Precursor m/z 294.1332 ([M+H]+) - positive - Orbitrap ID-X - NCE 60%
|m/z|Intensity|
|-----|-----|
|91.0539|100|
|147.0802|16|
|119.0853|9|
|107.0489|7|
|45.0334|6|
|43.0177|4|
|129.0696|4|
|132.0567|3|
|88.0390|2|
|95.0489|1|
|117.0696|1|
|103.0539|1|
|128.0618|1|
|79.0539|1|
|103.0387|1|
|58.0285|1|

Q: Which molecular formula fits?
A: C15H19NO5
Q: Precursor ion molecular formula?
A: C15H20NO5+
Q: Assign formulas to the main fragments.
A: 147.0802 C10H11O+, 119.0853 C9H11+, 91.0539 C7H7+
Q: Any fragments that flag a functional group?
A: 91.0539 = benzyl/tropylium
Q: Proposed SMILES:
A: COC(=O)COCC(=O)NC1CC(C)Oc2ccccc21
